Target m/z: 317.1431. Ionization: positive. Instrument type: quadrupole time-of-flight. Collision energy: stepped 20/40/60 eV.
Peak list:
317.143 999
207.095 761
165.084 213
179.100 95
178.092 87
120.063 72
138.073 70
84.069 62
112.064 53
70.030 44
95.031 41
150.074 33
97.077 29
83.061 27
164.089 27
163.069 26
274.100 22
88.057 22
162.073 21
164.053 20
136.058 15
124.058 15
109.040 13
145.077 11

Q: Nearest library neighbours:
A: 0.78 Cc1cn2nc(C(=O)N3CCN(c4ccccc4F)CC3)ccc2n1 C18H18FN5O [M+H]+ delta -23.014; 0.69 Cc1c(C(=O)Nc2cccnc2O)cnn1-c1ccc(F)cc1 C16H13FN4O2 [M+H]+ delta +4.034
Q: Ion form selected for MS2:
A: [M+H]+
Q: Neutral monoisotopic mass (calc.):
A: 316.1347
Q: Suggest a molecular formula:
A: C13H18F2N4O3
Q: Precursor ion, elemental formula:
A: C13H19F2N4O3+
Q: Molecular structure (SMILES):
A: O=C(c1nc(C2CC2)no1)N1CCN(CC(F)(F)CO)CC1
